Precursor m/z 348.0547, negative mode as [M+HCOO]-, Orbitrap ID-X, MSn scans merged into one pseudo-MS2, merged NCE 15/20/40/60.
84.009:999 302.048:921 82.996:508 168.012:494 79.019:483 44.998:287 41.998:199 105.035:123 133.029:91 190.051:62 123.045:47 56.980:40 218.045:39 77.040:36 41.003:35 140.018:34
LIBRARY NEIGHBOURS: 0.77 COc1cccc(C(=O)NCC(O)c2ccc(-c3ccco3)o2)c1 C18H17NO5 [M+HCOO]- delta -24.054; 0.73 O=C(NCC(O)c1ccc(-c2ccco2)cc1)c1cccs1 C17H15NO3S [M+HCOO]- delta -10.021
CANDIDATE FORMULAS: C15H13NO4S (-0.1 ppm), C13H15F2NOS2 (+0.6 ppm), C15H11ClFN3O (-3.2 ppm), C9H16Cl2FN3O3 (+4.0 ppm); 29 CHNOPSFCl formulas within 5 ppm
FORMULA: C15H13NO4S
FRAGMENTS: 302.048 C15H12NO4S-, 168.012 C7H6NO2S-, 133.029 C8H5O2-, 105.035 C7H5O-, 84.009 C3H2NO2-, 82.996 C4H3S-, 79.019 C5H3O-, 41.998 CNO-
NEUTRAL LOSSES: CH2O2 (formic acid from the adduct) to 302.048
SMILES: O=C(NCC(O)c1ccc(-c2ccco2)o1)c1cccs1
